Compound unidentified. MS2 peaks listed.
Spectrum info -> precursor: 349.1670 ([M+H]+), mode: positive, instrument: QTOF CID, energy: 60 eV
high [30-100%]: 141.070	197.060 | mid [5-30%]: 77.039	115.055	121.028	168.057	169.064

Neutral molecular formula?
C20H20N4O2
What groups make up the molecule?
amide; benzene ring
Structure, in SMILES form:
CCc1nnc2n1CCN(C(=O)c1ccccc1Oc1ccccc1)C2
Which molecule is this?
3-ethyl-7-(2-phenoxybenzoyl)-5H,6H,7H,8H-[1,2,4]triazolo[4,3-a]pyrazine
